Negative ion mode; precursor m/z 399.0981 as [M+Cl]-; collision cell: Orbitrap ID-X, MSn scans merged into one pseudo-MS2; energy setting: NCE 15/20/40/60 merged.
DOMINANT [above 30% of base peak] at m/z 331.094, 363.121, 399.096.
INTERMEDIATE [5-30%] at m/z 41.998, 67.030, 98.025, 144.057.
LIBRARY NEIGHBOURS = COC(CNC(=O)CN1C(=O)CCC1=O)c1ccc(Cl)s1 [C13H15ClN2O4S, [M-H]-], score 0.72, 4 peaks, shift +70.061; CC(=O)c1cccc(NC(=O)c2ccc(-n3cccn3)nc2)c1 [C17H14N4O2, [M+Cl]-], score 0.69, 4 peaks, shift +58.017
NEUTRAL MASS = 364.1284
CANDIDATE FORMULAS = C18H16N6O3 (+0.9 ppm), C14H21FN2O8 (+1.4 ppm), C11H22F2N2O9 (-1.8 ppm), C18H24N2O2S2 (+2.1 ppm), C14H25Cl2F3N2O (-2.5 ppm); 57 CHNOPSFCl formulas within 5 ppm
FORMULA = C18H16N6O3
FRAGMENTS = 363.121 C18H15N6O3-; 144.057 C8H6N3-; 67.030 C3H3N2-; 41.998 CNO-
NEUTRAL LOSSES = ClH (hydrogen chloride) to 363.121
DIAGNOSTIC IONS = 41.998 = cyanate
SMILES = O=C(CCc1nc(-c2ccco2)no1)NCc1ccnc(-n2ccnc2)c1
